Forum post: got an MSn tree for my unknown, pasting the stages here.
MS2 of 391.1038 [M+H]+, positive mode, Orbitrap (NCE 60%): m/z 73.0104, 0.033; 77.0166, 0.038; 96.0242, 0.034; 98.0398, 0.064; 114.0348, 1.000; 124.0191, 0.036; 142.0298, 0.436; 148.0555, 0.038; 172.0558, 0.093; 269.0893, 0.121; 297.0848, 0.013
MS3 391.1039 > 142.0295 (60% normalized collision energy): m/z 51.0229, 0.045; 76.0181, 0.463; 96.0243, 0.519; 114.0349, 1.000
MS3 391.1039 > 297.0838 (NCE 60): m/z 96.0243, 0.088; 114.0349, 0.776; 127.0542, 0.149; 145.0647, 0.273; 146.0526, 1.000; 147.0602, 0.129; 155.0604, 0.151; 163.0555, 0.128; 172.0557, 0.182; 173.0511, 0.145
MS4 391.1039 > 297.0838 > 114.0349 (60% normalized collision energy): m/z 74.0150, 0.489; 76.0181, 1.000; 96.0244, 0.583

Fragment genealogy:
C18H17F2N4O2S+ -(CH6N2OS)-> C17H11F2N2O+
1. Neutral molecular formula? C18H16F2N4O2S
2. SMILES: NC1=NC2(c3cc(NC(=O)c4ccc(F)cn4)ccc3F)COCC2CS1
